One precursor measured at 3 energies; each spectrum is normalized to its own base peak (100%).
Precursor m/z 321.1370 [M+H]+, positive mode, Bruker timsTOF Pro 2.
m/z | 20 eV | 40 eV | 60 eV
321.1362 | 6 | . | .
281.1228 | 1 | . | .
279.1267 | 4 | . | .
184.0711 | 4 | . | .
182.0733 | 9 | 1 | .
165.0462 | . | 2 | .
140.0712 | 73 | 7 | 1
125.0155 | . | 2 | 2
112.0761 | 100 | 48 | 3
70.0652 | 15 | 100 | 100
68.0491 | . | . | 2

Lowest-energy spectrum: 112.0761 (C6H10NO+) on top. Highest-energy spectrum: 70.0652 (C4H8N+) on top.
Composition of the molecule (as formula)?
C17H21ClN2O2
Tentative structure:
CC(=O)N1CCCC1C(=O)N1CC(Cc2ccccc2Cl)C1
